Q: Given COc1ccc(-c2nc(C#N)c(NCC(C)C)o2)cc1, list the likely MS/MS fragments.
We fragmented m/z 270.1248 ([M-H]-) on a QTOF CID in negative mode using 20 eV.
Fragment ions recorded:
198.0311=0.06 = C10H4N3O2-|213.0544=1.00 = C11H7N3O2-|255.1017=0.13 = C14H13N3O2-|270.1258=0.09 = C15H16N3O2-
Collision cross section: 171.8
